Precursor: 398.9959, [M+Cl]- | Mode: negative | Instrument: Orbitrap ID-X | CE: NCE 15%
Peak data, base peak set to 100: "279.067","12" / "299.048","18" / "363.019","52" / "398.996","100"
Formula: C12H20Cl4N2O2
Smiles: O=C(NCCCCCCCCNC(=O)C(Cl)Cl)C(Cl)Cl
